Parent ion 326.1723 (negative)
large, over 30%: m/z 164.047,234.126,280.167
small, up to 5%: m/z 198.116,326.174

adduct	[M+HCOO]-
formula	C14H23N3O3
neutral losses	CH2O2 (formic acid from the adduct) to 280.167
smiles	CCOC1CC(O)(CNC(=O)c2cnn(C)c2)C1(C)C
instrument	Bruker timsTOF Pro 2
collision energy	20 eV
ccs	180.6
